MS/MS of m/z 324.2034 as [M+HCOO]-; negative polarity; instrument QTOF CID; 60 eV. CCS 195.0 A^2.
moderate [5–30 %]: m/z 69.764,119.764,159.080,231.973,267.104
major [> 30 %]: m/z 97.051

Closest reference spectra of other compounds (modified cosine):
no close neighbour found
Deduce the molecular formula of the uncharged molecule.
C14H25N5O
Q: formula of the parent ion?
C15H26N5O3-
Which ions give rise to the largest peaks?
97.051 C3H5N4-
Give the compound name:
rac-3-[(1R,2R)-2-(2,2-dimethylpropyl)cyclopropyl]-1-[(1-ethyl-1H-1,2,3-triazol-5-yl)methyl]urea
Which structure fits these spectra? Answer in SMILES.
c1(CNC(=O)NC2CC2CC(C)(C)C)cnnn1CC
